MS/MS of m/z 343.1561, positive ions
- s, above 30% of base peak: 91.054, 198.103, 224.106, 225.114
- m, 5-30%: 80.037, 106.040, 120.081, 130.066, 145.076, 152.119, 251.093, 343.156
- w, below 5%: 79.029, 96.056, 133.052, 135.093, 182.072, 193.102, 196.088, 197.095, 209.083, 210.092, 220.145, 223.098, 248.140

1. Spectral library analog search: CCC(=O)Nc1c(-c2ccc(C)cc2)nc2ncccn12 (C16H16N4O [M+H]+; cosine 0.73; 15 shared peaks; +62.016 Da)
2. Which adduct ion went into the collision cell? [M+H]+
3. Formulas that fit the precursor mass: C10H20F6N4O2 (-0.6 ppm), C21H18N4O (+2.2 ppm), C12H25Cl2FN6 (-4.0 ppm), C13H25F2N2O4P (-9.3 ppm); 53 CHNOPSFCl formulas within 10 ppm
4. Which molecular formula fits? C21H18N4O
5. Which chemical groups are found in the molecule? amide, benzene ring, imidazole, pyrimidine
6. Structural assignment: Cc1ccc(-c2nc3ncccn3c2NC(=O)Cc2ccccc2)cc1
7. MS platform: Bruker timsTOF Pro 2
8. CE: 40 eV
9. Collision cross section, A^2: 180.0
